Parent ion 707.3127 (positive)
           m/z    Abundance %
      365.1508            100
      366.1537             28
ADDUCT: [2M+Na]+
NEUTRAL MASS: 342.1604
FORMULA: C17H19FN6O
PRECURSOR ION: C34H38F2N12NaO2+
INSTRUMENT: Bruker timsTOF Pro 2
COLLISION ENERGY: 20/40/60 eV combined
